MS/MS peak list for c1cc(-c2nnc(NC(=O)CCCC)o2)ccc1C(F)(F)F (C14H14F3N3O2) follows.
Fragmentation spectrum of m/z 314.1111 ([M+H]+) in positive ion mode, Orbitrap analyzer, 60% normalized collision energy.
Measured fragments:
**BIG PEAKS** 187.0475 / 213.0269 / 145.0256
**MID-SIZE PEAKS** 57.0696 / 173.0319 / 230.0535 / 163.0361
**SMALL PEAKS** 185.0318 / 105.0695 / 41.0384 / 143.0299 / 85.0644
